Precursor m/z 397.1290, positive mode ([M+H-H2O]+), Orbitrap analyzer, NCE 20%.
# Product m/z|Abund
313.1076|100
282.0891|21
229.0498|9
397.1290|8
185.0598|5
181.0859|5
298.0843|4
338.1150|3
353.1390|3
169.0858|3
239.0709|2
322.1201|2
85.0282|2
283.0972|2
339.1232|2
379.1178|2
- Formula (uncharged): C22H22O8
- Give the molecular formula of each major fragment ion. 313.1076 C18H17O5+; 282.0891 C17H14O4+; 229.0498 C13H9O4+; 185.0598 C12H9O2+; 181.0859 C10H13O3+
- Which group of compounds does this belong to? Lignan lactones / Podophyllotoxins
- What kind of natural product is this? Shikimates and Phenylpropanoids; Lignans
- Annotated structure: COc1cc(C2c3cc4c(cc3C(O)C3COC(=O)C23)OCO4)cc(OC)c1OC
- Reported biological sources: Sinopodophyllum hexandrum, Podophyllum peltatum, Dysosma pleiantha, among others
